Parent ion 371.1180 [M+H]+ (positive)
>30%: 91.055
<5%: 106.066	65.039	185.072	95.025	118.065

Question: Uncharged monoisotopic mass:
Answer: 370.1100
Question: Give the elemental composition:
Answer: C18H18N4O3S
Question: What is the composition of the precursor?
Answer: C18H19N4O3S+
Question: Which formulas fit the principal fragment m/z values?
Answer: 106.066 C7H8N+, 91.055 C7H7+
Question: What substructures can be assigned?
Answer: amide, sulfonamide, benzene ring, pyrazole
Question: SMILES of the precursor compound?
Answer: c1cc(NC(=O)c2cnn(Cc3ccccc3)c2)ccc1CS(N)(=O)=O
Question: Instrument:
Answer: Bruker timsTOF Pro 2
Question: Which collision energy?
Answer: 60 eV
Question: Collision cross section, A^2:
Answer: 184.0
